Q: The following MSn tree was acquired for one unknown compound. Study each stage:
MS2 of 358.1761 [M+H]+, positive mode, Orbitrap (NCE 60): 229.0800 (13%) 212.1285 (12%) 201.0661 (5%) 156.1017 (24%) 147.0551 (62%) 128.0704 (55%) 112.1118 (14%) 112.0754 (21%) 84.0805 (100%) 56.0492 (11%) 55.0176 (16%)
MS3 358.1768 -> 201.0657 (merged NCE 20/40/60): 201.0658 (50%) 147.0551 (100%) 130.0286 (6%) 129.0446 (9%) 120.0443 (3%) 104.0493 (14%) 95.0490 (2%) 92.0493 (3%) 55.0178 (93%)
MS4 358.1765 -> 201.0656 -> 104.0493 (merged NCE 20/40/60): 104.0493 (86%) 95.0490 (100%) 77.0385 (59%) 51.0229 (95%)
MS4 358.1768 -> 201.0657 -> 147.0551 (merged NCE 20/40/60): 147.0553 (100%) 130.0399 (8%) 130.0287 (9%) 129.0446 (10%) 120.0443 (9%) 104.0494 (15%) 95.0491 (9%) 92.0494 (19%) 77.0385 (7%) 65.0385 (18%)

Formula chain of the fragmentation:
C19H24N3O4+ -(C8H15NO2)-> C11H9N2O2+ -(C4H3NO2)-> C7H6N+
C19H24N3O4+ -(C8H15NO2)-> C11H9N2O2+ -(C3H2O)-> C8H7N2O+
{"formula": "C19H23N3O4", "smiles": "CCOC(=O)C1CCCN(C(=O)CCn2cnc3ccccc3c2=O)C1"}
